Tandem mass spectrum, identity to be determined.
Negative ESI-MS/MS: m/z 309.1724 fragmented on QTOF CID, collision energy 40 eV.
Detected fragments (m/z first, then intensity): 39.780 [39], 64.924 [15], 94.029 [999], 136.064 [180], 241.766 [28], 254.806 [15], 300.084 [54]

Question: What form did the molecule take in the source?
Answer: [M-H]-
Question: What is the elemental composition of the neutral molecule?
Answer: C18H22N4O
Question: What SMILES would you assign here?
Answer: Cc1ccccc1C1(CNC(=O)Cn2cc(C3CC3)nn2)CC1
